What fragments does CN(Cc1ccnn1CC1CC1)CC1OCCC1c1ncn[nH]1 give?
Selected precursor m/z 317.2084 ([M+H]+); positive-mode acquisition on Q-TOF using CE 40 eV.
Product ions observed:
80.0504:12[C5H6N+] 81.0456:77[C4H5N2+] 95.0612:14[C5H7N2+] 107.0610:78[C6H7N2+] 108.0814:25[C7H10N+] 120.0690:12[C7H8N2+] 135.0923:100[C8H11N2+] 152.0826:43[C7H10N3O+]
